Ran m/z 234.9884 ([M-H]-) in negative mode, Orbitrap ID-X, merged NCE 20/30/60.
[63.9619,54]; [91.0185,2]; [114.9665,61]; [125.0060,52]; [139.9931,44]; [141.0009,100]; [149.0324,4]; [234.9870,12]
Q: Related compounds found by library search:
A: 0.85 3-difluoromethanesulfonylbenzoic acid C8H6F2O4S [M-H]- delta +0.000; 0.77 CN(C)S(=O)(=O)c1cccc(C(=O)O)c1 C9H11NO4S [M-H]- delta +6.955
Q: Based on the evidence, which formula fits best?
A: C8H6F2O4S
Q: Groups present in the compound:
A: carboxylic acid; sulfone; benzene ring
Q: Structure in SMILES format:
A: FC(F)S(=O)(=O)c1ccc(C(=O)O)cc1
